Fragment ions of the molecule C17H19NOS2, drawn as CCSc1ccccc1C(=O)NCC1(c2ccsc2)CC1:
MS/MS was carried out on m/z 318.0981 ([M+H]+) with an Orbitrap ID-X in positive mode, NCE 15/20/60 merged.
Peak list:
     mass Intensity
-------------------
 165.0368       100
 147.0262        47
 135.0261        36
 318.0982        12
 109.0104        11
  91.0539         6
 137.0418         6
 132.0567         5
 137.0053         4
 123.0260         4
  58.9948         3
 103.0539         2
  97.0104         2
